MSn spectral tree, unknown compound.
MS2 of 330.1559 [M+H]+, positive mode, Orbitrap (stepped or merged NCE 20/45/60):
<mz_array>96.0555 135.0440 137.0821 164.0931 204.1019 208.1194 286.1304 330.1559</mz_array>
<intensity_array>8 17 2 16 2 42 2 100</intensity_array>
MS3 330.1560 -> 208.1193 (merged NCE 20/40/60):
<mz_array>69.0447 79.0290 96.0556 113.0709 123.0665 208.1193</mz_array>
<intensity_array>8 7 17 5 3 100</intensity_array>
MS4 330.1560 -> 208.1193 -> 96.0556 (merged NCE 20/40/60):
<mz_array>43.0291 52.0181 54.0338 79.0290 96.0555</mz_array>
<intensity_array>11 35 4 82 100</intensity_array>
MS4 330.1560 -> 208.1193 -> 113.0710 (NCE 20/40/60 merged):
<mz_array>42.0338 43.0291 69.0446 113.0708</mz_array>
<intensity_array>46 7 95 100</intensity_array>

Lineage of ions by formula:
C16H20N5O3+ -(C7H6O2)-> C9H14N5O+
{"formula": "C16H19N5O3", "smiles": "Nc1nc(N2CCOCC2)nc(N)c1Cc1ccc2c(c1)OCO2"}
